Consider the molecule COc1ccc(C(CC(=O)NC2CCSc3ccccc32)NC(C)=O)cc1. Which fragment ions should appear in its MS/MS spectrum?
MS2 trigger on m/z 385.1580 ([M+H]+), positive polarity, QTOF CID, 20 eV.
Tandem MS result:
<ions>
  <pt mz="135.0808" intensity="15" ann="C9H11O+"/>
  <pt mz="136.0768" intensity="9" ann="C8H10NO+"/>
  <pt mz="149.0422" intensity="100" ann="C9H9S+"/>
  <pt mz="161.0601" intensity="5" ann="C10H9O2+"/>
  <pt mz="164.0531" intensity="69" ann="C9H10NS+"/>
  <pt mz="178.0867" intensity="32" ann="C10H12NO2+"/>
  <pt mz="220.0973" intensity="6" ann="C12H14NO3+"/>
  <pt mz="326.1219" intensity="15" ann="C19H20NO2S+"/>
</ions>
